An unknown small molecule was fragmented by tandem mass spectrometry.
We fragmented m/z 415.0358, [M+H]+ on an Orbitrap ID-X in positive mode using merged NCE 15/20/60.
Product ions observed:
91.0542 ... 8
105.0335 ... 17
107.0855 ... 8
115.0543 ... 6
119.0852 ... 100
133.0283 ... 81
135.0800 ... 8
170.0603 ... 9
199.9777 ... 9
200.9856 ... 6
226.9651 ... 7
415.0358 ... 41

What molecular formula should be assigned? C19H12Cl2N4O3. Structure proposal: Cc1[nH]n(-c2nc3c(Cl)c(Cl)ccc3[nH]2)c(=O)c1C1OC(=O)c2ccccc21.
